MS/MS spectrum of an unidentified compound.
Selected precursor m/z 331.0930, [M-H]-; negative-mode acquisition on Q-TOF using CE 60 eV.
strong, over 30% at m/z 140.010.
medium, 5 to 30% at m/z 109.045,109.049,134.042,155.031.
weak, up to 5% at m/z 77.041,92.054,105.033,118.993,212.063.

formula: C17H17FN2O2S
smiles: CSCc1cc(C(=O)NC(C(N)=O)c2ccccc2)ccc1F
name: 2-({4-fluoro-3-[(methylsulfanyl)methyl]phenyl}formamido)-2-phenylacetamide
